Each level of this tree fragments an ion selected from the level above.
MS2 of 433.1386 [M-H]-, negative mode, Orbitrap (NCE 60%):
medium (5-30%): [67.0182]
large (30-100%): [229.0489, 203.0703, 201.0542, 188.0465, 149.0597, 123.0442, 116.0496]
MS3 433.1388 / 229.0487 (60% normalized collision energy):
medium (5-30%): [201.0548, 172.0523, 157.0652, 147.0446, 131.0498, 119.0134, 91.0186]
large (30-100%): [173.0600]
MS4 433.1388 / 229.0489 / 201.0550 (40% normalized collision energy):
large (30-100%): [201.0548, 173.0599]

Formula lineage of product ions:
C24H21N2O6-, minus C11H12N2O2 gives C13H9O4-, minus CO gives C12H9O3-
formula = C24H22N2O6
smiles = c1c(C)cc(O)c2c(C)c(CC(=O)NC(Cc3c[nH]c4ccccc34)C(=O)O)c(=O)oc12
